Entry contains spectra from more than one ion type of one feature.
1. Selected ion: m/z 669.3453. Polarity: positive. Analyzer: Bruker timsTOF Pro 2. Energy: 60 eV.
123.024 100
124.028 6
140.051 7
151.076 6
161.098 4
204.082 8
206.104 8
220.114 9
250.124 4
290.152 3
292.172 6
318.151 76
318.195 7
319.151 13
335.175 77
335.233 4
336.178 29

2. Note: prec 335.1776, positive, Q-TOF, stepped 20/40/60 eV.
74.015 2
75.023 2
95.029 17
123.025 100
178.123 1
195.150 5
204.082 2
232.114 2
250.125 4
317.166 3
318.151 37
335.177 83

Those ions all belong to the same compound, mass 334.1690 from 669.3453 as [2M+H]+; 334.1703 from 335.1776 as [M+H]+.
Question: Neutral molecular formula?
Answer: C18H23FN2O3
Question: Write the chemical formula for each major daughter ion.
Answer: from the [2M+H]+ precursor, 250.124 C14H17FNO2+; 204.082 C12H11FNO+; 151.076 C9H11O2+; 140.051 C7H7FNO+; 123.024 C7H4FO+
Question: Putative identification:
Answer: (2R,3R)-2-{[1-(2-fluorobenzoyl)piperidin-4-yl]methyl}oxolane-3-carboxamide
Question: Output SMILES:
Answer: NC(=O)C1CCOC1CC1CCN(C(=O)c2ccccc2F)CC1
